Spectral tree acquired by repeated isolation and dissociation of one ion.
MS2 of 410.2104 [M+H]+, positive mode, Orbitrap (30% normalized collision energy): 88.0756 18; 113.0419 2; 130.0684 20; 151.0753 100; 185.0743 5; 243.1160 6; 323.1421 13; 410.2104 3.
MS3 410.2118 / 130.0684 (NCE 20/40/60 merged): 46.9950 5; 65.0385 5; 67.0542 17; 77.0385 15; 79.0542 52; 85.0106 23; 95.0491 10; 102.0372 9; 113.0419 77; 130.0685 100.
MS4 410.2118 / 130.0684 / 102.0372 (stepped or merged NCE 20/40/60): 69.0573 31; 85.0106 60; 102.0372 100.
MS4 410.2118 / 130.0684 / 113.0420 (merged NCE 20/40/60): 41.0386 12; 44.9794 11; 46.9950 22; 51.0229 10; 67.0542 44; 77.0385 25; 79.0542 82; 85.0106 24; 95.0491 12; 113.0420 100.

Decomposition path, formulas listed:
C20H32N3O4S+, minus C14H20N2O4 gives C6H12NS+, minus C2H4 gives C4H8NS+
C20H32N3O4S+, minus C14H20N2O4 gives C6H12NS+, minus H3N gives C6H9S+
{"formula": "C20H31N3O4S", "smiles": "COc1ccc(CNC(=O)NCC2(N3CCOCC3)CCSCC2)cc1OC"}
